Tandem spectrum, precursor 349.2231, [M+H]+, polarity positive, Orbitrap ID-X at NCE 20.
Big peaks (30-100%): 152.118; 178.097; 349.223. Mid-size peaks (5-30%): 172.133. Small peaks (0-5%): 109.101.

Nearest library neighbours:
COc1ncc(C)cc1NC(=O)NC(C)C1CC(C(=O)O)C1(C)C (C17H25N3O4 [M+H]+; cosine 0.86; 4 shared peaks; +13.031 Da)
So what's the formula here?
C18H28N4O3
Identify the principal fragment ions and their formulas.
178.097 C9H12N3O+, 172.133 C9H18NO2+, 152.118 C8H14N3+
Tentative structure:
Cc1ccc(NC(=O)NC(C)C2CC(C(=O)O)C2(C)C)c(N(C)C)n1
